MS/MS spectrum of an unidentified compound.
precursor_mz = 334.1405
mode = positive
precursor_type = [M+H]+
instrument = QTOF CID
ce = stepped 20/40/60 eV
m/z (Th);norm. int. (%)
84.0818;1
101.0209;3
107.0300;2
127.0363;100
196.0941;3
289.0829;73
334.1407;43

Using [M+H]+, the arithmetic 334.1405 - 1.0073 gives 333.1332 Da for M.
Of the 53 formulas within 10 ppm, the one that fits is C14H21F2N3O2S (+2.9 ppm, RDBE 5).
Proposed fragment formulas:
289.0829 C12H15F2N2O2S+, loss of dimethylamine or ethylamine (C2H7N)
127.0363 C7H5F2+, loss of C7H17N3O2S
Fragment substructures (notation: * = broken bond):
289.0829 *S(=O)(=O)NC1CCCN(Cc2c(F)cccc2F)C1
127.0363 *Cc1c(F)cccc1F
With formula C14H21F2N3O2S, the structure that explains the spectrum is CN(C)S(=O)(=O)NC1CCCN(Cc2c(F)cccc2F)C1.
